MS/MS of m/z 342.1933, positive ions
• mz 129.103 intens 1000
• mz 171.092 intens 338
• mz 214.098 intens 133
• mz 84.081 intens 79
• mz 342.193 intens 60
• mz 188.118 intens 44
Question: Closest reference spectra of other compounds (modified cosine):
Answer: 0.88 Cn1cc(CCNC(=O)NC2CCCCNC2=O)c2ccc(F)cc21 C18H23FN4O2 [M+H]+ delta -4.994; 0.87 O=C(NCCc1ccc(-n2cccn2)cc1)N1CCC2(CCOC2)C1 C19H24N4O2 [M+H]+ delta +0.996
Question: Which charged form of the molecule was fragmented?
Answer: [M+H]+
Question: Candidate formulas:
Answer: C18H23N5O2 (+2.5 ppm), C17H28ClN3O2 (-2.9 ppm), C23H23N3 (-9.3 ppm); 32 CHNOPSFCl formulas within 10 ppm
Question: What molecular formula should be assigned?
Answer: C18H23N5O2
Question: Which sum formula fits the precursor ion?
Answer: C18H24N5O2+
Question: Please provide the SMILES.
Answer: CC(NC(=O)NC1C(=O)NCCC1C)c1ccccc1-n1cccn1
Question: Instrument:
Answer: Bruker timsTOF Pro 2
Question: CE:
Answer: 20 eV
Question: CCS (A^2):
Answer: 181.3
